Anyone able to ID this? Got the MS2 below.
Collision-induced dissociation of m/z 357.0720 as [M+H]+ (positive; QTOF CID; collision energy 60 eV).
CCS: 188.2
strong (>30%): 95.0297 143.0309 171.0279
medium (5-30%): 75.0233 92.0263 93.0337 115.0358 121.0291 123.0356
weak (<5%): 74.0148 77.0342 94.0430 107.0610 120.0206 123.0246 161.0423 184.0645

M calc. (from [M+H]+): 357.0720 - 1.0073 = 356.0647 Da
Searched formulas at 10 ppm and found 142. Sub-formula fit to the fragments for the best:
C13H8F4N6O2 +0.7 ppm, 100%
C15H14F2N2O4S +1.4 ppm, 100%
C16H10F2N6S -2.4 ppm, 100%
C14H16ClF3O5 +2.5 ppm, 100%
C15H14F2N2O4S and C13H8F4N6O2 explain the fragments about equally well. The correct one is C15H14F2N2O4S (+1.4 ppm, RDBE 9).
Explaining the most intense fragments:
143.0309 C7H5F2O+, loss of C8H10N2O3S
115.0358 C6H5F2+, loss of C9H10N2O4S
93.0337 C6H5O+, loss of C9H10F2N2O3S
75.0233 C6H3+, loss of C9H12F2N2O4S
Portions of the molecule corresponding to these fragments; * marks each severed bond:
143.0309 *c1cccc(OC(F)F)c1
93.0337 *Oc1cccc(*)c1
Spectrum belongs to 3-(difluoromethoxy)-N-(4-methanesulfonamidophenyl)benzamide (C15H14F2N2O4S); structure given as CS(=O)(=O)Nc1ccc(NC(=O)c2cccc(OC(F)F)c2)cc1.
